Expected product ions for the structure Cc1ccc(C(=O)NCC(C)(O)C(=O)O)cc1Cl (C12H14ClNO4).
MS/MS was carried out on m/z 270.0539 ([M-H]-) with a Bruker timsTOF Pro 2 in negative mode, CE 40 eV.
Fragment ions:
<pre>
70.029(0.11) [C3H4NO-]
84.009(0.06) [C3H2NO2-]
98.024(0.91) [C4H4NO2-]
125.016(0.08) [C7H6Cl-]
153.012(0.05) [C8H6ClO-]
159.044(0.05)
161.060(0.06)
168.022(0.55) [C8H7ClNO-]
169.006(0.10)
171.071(0.05)
182.038(0.16) [C9H9ClNO-]
195.022(0.07) [C10H8ClO2-]
206.038(0.04) [C11H9ClNO-]
224.049(1.00) [C11H11ClNO2-]
252.044(0.05) [C12H11ClNO3-]
</pre>
CCS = 163.0
